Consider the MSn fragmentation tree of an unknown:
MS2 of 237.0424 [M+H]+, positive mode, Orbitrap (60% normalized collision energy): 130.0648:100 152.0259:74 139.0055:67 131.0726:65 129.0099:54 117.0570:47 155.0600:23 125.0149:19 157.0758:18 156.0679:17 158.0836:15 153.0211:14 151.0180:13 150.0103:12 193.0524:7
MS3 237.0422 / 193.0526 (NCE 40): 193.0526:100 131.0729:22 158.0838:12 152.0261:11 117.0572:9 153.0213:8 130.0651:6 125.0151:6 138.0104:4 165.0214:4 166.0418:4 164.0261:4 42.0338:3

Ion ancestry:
C11H10ClN2O2+, minus CO2 gives C10H10ClN2+
formula	C11H9ClN2O2
smiles	Cc1c(C(=O)O)cnn1-c1ccc(Cl)cc1
name	1-(4-chlorophenyl)-5-methyl-1H-pyrazole-4-carboxylic acid
